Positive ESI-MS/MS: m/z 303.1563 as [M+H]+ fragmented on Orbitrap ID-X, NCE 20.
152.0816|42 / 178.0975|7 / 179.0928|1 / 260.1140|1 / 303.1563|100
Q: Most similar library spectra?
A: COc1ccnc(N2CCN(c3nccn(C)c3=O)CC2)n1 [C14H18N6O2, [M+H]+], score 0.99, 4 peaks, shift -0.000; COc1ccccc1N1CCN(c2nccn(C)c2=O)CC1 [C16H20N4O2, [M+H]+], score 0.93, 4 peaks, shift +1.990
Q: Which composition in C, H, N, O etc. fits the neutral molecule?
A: C14H18N6O2
Q: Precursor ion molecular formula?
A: C14H19N6O2+
Q: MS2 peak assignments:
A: 178.0975 C9H12N3O+, 152.0816 C7H10N3O+
Q: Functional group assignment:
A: methoxy, piperazine, pyrimidine
Q: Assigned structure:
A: COc1cc(N2CCN(c3nccn(C)c3=O)CC2)ncn1
